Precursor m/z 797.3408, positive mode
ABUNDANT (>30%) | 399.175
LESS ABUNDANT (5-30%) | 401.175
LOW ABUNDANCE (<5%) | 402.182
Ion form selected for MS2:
[2M+H]+
Top-ranked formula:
C22H26N2O3S
Looking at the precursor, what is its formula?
C44H53N4O6S2+
Which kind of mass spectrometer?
Bruker timsTOF Pro 2
Which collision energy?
20 eV
CCS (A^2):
279.5
